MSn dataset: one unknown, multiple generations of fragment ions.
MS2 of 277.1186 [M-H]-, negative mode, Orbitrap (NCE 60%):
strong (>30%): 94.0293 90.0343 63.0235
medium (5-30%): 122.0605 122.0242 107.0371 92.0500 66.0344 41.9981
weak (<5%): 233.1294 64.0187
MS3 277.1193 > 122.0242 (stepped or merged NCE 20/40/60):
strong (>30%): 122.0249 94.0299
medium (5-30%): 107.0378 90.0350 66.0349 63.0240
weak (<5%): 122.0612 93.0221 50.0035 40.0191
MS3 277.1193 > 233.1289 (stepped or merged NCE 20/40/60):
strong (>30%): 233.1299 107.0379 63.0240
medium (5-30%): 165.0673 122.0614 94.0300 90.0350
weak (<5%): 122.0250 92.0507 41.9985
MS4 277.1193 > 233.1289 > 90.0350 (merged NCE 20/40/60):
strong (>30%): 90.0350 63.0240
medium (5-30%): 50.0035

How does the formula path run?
C14H17N2O4- -(C8H13NO2)-> C6H4NO2-
C14H17N2O4- -(CO2)-> C13H17N2O2- -(C7H13NO2)-> C6H4N-
Formula: C14H18N2O4
Smiles: COCc1cncc(C(=O)N2CCCC(C(=O)O)C2)c1
